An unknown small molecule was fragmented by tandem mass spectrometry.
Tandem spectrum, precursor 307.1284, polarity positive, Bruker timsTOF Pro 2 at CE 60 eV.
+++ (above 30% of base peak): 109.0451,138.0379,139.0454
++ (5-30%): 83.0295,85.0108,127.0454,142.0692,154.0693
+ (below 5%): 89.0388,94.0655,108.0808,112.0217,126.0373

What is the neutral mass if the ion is [M+H]+? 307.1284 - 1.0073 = 306.1211 Da.
Accurate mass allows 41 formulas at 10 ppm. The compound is C16H19FN2OS (+3.0 ppm, 8 rings plus double bonds).
Assign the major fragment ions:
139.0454 C7H9NS+, loss of C9H11FNO
127.0454 C6H9NS+, loss of C10H11FNO
126.0373 C6H8NS+, loss of C10H12FNO
109.0451 C7H6F+, loss of C9H14N2OS; fluorobenzyl
Formula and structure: C16H19FN2OS; c1cc(F)ccc1CC(=O)NCCc1csc(C(C)C)n1
